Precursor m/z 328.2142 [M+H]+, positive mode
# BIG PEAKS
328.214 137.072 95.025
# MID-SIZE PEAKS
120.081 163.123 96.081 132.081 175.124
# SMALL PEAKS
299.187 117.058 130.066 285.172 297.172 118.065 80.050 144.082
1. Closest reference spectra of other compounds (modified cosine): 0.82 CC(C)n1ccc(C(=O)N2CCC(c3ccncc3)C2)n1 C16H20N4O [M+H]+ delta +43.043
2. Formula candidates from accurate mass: C15H26FN5O2 (-0.4 ppm), C18H25N5O (+3.1 ppm), C13H25F4N5 (+7.1 ppm); 16 CHNOPSFCl formulas within 10 ppm
3. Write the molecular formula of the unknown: C18H25N5O
4. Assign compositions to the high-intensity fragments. 163.123 C10H15N2+; 137.072 C7H9N2O+; 120.081 C8H10N+; 96.081 C6H10N+; 95.025 C4H3N2O+
5. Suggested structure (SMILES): CCCn1cc(C(=O)NCC2CCN(C)C2c2cccnc2)cn1
6. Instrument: Bruker timsTOF Pro 2
7. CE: stepped 20/40/60 eV
8. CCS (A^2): 185.1
